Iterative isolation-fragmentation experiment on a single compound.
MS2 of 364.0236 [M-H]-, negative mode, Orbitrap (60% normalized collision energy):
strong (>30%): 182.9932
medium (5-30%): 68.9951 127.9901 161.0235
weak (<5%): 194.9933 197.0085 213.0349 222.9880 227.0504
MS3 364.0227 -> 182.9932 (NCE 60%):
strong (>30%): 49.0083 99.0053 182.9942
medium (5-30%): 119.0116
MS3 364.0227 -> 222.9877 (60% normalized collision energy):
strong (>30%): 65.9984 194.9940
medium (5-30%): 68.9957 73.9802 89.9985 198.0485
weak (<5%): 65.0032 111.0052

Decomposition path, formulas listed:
C14H11Cl2F3N3O- -(C9H8ClNO)-> C5H3ClF3N2-
1. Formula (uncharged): C14H12Cl2F3N3O
2. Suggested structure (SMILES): Cc1cccc(NC(=O)Cn2nc(C(F)(F)F)c(Cl)c2C)c1Cl
